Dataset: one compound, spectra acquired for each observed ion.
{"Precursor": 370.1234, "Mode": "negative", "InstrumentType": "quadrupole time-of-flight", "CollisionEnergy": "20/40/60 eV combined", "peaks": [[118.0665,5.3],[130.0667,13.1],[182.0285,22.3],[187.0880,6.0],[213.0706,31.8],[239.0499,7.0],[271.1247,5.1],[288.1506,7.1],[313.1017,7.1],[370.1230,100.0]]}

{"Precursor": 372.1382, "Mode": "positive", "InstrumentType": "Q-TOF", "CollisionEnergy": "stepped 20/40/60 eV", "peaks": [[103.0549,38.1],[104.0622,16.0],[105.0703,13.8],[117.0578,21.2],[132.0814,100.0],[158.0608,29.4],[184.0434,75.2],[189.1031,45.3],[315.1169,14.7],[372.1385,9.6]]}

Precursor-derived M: 371.1307 from 370.1234 as [M-H]-; 371.1309 from 372.1382 as [M+H]+.
Molecular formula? C19H21N3O3S
Can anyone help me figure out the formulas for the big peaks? from the [M+H]+ precursor, 189.1031 C11H13N2O+; 184.0434 C8H10NO2S+; 158.0608 C10H8NO+; 132.0814 C9H10N+; 103.0549 C8H7+
Suggested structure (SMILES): S(N)(=O)(=O)c1cccc(C(C)N(C)C(=O)c2cc3ccc(C)cc3[nH]2)c1
